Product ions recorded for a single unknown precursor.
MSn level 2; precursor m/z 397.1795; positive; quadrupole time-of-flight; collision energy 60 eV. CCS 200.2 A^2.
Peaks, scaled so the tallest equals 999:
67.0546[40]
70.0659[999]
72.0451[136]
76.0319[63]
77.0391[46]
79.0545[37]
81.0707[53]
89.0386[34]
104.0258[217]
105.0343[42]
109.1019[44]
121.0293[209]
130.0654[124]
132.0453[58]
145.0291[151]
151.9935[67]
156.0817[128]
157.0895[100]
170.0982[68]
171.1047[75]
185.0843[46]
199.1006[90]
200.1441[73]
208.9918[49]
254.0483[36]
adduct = [M+H]+
formula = C19H28N2O5S
smiles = c1(C(=O)N2CCC(O)(CCC)CC2)ccc(S(=O)(=O)CC(=O)N(C)C)cc1
